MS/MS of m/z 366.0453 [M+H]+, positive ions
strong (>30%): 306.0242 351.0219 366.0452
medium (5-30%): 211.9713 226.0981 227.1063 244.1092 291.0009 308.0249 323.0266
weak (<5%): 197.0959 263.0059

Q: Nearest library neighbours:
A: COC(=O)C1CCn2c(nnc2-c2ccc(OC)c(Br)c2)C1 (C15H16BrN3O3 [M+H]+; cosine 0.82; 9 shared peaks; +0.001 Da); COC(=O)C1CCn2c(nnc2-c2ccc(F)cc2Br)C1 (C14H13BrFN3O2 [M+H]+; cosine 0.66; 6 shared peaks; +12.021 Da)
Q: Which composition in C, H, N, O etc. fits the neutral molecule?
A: C15H16BrN3O3
Q: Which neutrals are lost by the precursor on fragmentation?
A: CH3 (a methyl radical) to 351.0219
Q: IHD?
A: 9
Q: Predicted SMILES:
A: COC(=O)C1CCn2c(nnc2-c2cc(OC)ccc2Br)C1
Q: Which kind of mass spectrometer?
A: Bruker timsTOF Pro 2
Q: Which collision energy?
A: 40 eV
Q: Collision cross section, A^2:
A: 172.1
